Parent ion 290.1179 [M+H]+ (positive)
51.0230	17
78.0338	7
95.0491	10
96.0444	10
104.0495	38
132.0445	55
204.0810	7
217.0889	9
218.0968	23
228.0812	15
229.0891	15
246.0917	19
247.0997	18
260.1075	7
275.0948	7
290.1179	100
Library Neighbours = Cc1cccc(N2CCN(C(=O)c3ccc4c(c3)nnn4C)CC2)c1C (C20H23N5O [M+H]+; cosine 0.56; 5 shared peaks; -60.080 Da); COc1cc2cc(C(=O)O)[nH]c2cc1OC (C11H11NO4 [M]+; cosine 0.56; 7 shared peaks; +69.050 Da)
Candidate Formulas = C8H20FN3O5S (-0.5 ppm), C10H17FN5O2P (+0.8 ppm), C19H15NO2 (+1.2 ppm); 16 CHNOPSFCl formulas within 5 ppm
Formula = C19H15NO2
Fragments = 246.0917 C17H12NO+; 132.0445 C8H6NO+; 104.0495 C7H6N+
Smiles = c1ccc(C=CC(=O)c2ccc3cc(OC)ccc3c2)cn1
Instrument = Orbitrap ID-X, MSn scans merged into one pseudo-MS2
Collision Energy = merged NCE 20/40/45/60
